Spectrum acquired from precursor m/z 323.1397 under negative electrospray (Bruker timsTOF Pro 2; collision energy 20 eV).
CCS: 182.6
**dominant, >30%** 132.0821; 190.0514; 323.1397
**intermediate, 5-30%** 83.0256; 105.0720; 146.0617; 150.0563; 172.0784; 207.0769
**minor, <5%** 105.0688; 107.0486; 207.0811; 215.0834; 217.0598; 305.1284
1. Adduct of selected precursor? [M-H]-
2. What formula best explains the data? C19H20N2O3
3. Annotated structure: COc1cccc(C(=O)NCC(=O)NCC2Cc3ccccc32)c1
